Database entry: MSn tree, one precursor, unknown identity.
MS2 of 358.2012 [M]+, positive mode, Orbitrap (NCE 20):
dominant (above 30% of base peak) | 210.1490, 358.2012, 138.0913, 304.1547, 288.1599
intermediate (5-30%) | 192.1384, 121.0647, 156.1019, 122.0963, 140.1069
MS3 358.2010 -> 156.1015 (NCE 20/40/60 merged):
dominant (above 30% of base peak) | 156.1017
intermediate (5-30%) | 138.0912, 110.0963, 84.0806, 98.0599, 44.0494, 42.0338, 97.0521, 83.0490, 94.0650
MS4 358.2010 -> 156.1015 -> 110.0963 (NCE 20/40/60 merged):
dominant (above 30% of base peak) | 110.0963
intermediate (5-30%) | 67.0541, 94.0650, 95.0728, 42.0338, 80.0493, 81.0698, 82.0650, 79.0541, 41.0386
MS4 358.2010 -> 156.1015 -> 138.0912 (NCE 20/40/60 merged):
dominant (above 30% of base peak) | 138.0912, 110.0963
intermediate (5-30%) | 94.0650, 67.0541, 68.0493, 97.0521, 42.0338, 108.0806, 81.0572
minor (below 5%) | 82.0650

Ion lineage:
C21H28NO4+ -(C13H14O2)-> C8H14NO2+ -(CH2O2)-> C7H12N+
C21H28NO4+ -(C13H14O2)-> C8H14NO2+ -(H2O)-> C8H12NO+
FORMULA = C21H28NO4+
CLASS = Beta hydroxy acids and derivatives
SMILES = C[N+]1(CC2CC2)C2CC(OC(=O)C(CO)c3ccccc3)CC1C1OC12
NAME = cimetropium
